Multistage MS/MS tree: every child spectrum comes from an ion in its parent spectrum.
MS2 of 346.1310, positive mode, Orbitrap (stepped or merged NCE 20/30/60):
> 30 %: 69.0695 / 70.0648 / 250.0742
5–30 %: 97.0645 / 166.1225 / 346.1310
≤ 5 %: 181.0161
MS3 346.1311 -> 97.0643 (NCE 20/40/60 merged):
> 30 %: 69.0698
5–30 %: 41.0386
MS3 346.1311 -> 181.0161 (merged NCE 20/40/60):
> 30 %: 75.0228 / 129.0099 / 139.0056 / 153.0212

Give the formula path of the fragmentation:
C18H21ClN3O2+ -(C12H12ClN3O)-> C6H9O+
C18H21ClN3O2+ -(C10H15NO)-> C8H6ClN2O+
Adduct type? [M+H]+. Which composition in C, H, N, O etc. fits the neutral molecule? C18H20ClN3O2. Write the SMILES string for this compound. O=C(C1CCCC1)N1CCCC1c1nc(-c2cccc(Cl)c2)no1. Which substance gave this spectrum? 3-(3-CHLOROPHENYL)-5-(1-CYCLOPENTANECARBONYLPYRROLIDIN-2-YL)-1,2,4-OXADIAZOLE.
